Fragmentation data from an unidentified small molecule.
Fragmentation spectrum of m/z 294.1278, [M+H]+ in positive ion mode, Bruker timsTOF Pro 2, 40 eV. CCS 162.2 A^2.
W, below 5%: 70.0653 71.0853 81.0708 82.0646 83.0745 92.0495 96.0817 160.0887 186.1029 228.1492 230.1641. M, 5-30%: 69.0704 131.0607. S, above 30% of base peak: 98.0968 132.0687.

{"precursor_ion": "C14H20N3O2S+", "fragments": "132.0687 C8H8N2+; 98.0968 C6H12N+; 69.0704 C5H9+", "formula": "C14H19N3O2S", "rdbe": "7", "smiles": "Cc1nc2ccccc2n1S(=O)(=O)N1CCC(C)CC1"}
